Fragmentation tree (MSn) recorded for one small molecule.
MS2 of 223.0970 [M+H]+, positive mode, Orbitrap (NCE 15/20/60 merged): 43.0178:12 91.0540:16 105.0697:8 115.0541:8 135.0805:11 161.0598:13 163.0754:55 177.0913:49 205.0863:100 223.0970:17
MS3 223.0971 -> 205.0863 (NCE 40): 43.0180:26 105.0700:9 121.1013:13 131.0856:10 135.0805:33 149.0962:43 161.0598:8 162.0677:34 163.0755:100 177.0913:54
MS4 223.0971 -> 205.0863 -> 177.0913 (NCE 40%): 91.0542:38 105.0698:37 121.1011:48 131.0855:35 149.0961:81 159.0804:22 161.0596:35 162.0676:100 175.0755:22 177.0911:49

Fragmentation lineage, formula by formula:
C12H15O4+ -(H2O)-> C12H13O3+ -(CO)-> C11H13O2+
{"formula": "C12H14O4", "smiles": "CC1=CC2=C(C)C(=O)C(C)(O)C(O)C2=CO1"}
